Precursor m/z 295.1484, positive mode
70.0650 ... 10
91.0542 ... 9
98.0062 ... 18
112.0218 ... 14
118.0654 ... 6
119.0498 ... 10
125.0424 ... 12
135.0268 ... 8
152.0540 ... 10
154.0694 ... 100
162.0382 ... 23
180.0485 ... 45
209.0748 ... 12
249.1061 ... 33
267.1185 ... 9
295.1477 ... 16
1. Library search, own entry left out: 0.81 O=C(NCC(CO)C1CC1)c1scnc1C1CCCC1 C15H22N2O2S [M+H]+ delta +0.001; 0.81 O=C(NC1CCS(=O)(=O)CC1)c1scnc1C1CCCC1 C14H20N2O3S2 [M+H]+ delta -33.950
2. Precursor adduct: [M+H]+
3. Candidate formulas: C23H18 (+0.9 ppm), C15H19F5 (+1.5 ppm), C15H22N2O2S (+3.1 ppm); 25 CHNOPSFCl formulas within 10 ppm
4. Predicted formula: C15H22N2O2S
5. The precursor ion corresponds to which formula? C15H23N2O2S+
6. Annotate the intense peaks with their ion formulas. 249.1061 C13H17N2OS+; 180.0485 C9H10NOS+; 154.0694 C8H12NS+
7. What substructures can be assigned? amide; alcohol; thiazole
8. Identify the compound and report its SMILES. O=C(NCC(O)C1CCC1)c1scnc1C1CCCC1
9. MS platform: Bruker timsTOF Pro 2
10. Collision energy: 40 eV
11. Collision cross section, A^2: 175.1
